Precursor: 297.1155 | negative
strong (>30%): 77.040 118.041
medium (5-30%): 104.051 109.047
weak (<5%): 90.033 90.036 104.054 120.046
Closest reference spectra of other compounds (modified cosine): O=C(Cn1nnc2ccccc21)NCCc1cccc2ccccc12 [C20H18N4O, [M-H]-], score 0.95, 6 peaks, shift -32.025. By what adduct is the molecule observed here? [M-H]-. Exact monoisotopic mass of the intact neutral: 298.1230. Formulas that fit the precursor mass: C16H15FN4O (-0.7 ppm), C12H24Cl2N2O2 (+4.3 ppm), C13H16F2N4O2 (-4.5 ppm), C14H20FN2O2P (-6.3 ppm); 32 CHNOPSFCl formulas within 10 ppm. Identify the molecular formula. C16H15FN4O. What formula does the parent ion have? C16H14FN4O-. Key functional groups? amide, benzene ring, aryl fluoride. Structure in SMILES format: O=C(Cn1nnc2ccccc21)NCCc1cccc(F)c1. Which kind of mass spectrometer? Bruker timsTOF Pro 2. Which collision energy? 40 eV. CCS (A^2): 170.5.
